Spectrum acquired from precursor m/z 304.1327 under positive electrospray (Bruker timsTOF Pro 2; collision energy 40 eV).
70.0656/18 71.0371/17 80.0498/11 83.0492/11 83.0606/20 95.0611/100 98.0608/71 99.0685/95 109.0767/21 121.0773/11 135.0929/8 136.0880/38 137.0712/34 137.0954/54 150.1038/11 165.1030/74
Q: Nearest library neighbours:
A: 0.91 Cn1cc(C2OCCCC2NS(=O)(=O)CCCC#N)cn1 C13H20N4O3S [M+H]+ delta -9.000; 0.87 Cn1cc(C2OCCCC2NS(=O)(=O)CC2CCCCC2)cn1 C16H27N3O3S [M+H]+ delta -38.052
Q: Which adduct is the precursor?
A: [M+H]+
Q: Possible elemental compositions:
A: C12H21N3O4S (+0.5 ppm), C11H19FN5O2P (-2.0 ppm), C12H19ClFN5O (-2.6 ppm), C15H20F3NS (-4.7 ppm), C12H21F4NOS (-8.5 ppm); 40 CHNOPSFCl formulas within 10 ppm
Q: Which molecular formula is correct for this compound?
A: C12H21N3O4S
Q: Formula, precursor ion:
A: C12H22N3O4S+
Q: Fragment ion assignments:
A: 165.1030 C9H13N2O+; 99.0685 C5H9NO+; 95.0611 C5H7N2+
Q: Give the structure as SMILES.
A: COCCS(=O)(=O)NC1CCCOC1c1cnn(C)c1
